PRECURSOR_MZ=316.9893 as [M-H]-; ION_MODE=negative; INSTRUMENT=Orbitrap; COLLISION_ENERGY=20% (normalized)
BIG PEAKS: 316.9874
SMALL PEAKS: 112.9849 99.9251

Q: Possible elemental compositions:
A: C15H8Cl2N2O2 (+0.9 ppm), C11H8F6S2 (-1.8 ppm), C13H7ClN4O2S (-3.9 ppm); 48 CHNOPSFCl formulas within 5 ppm
Q: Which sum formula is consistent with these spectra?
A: C15H8Cl2N2O2
